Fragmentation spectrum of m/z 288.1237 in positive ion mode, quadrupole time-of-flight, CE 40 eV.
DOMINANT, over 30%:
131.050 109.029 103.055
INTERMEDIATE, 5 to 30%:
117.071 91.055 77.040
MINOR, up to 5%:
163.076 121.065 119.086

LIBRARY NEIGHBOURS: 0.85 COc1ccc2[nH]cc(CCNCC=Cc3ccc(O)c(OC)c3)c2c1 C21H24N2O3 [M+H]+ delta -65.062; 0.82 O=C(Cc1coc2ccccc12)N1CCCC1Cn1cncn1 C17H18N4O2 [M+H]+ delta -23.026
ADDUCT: [M+H]+
CANDIDATE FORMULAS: C9H23ClN3O3P (-0.5 ppm), C8H19ClFN5O3 (+1.3 ppm), C9H14F5N5 (-1.8 ppm), C16H17NO4 (+2.3 ppm), C17H18FNS (+7.1 ppm); 30 CHNOPSFCl formulas within 10 ppm
FORMULA: C16H17NO4
DIAGNOSTIC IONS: 91.055 = benzyl/tropylium, 77.040 = phenyl
GROUPS: ester; amide; methoxy; benzene ring; furan
NAME: methyl 4-{2-[(3-methylfuran-2-yl)formamido]ethyl}benzoate
SMILES: COC(=O)c1ccc(CCNC(=O)c2occc2C)cc1
